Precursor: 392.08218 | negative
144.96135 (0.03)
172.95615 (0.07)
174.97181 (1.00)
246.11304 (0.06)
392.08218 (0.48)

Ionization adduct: [M-H]-. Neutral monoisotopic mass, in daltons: 393.0898. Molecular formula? C20H21Cl2NO3. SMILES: O=C(NCC1(c2ccccc2)CCOCC1)C(O)c1cc(Cl)cc(Cl)c1. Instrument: Orbitrap ID-X. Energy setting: NCE 20.
